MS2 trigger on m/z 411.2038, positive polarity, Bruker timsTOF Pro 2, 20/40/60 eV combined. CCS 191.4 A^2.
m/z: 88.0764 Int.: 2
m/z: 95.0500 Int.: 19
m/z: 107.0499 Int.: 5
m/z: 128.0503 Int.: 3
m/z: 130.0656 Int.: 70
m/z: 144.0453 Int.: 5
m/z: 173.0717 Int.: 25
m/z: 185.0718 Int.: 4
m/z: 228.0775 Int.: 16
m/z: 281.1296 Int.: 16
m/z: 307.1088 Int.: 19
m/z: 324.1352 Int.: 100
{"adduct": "[M+H]+", "candidate_formulas": "C22H26N4O4 (+2.7 ppm), C19H28ClFN6O (-7.8 ppm), C14H25F3N8O3 (-8.9 ppm), C16H30F4O7 (+9.2 ppm); 105 CHNOPSFCl formulas within 10 ppm", "formula": "C22H26N4O4", "diagnostic_ions": "130.0656 = indolylmethyl (quinolinium)", "smiles": "Cc1ccc(C(CNC(=O)Cn2cc(C(N)=O)c3ccccc32)N2CCOCC2)o1"}
